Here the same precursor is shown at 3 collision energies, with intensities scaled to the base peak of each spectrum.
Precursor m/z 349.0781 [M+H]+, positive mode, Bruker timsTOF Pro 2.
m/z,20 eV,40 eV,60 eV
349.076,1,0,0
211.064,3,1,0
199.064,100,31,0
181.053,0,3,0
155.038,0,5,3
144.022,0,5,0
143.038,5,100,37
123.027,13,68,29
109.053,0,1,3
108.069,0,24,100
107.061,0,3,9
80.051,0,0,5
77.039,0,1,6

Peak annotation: 199.064 C9H12ClN2O+, 143.038 C6H8ClN2+, 123.027 C7H7S+. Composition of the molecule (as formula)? C17H17ClN2O2S. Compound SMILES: CCC(=O)Nc1ccc(Cl)c(NC(=O)CSc2ccccc2)c1.
